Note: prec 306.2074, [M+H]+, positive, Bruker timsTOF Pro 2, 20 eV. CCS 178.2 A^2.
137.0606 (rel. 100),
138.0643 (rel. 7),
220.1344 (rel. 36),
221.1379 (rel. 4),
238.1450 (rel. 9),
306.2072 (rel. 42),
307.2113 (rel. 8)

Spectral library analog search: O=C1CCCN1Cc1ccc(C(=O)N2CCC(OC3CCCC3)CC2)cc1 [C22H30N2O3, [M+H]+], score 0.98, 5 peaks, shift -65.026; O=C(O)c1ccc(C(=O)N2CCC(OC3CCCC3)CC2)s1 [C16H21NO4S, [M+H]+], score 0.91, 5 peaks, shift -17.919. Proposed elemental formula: C18H27NO3. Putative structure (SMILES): CCCc1occc1C(=O)N1CCC(OC2CCCC2)CC1.
